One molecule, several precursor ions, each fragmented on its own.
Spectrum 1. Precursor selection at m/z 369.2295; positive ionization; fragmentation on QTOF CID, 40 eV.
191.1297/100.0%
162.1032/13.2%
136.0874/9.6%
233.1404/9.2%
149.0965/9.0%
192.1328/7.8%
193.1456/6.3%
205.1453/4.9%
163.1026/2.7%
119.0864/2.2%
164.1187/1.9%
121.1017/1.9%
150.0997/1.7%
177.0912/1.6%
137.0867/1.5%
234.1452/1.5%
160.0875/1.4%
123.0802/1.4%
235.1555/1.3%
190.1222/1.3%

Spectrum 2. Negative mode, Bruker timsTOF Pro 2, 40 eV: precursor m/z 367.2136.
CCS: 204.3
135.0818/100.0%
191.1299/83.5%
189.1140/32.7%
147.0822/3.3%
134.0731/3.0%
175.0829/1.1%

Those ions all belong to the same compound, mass 368.2222 from 369.2295 as [M+H]+; 368.2209 from 367.2136 as [M-H]-.
1. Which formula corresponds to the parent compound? C21H28N4O2
2. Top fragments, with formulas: from the [M+H]+ precursor, 233.1404 C12H17N4O+, 191.1297 C10H15N4+, 162.1032 C9H12N3+, 149.0965 C10H13O+, 136.0874 C7H10N3+
3. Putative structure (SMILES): Cc1cc(C)c(OCC(=O)N2CCCC(c3n[nH]c(C4CC4)n3)C2)c(C)c1
4. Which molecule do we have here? 1-[3-(5-cyclopropyl-1H-1,2,4-triazol-3-yl)piperidin-1-yl]-2-(2,4,6-trimethylphenoxy)ethan-1-one
